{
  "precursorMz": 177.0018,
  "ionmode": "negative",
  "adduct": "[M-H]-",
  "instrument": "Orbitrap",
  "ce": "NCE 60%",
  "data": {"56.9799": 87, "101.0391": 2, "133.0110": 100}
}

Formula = C9H6O2S
Groups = carboxylic acid; benzene ring; thiophene
Smiles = O=C(O)c1cc2ccccc2s1
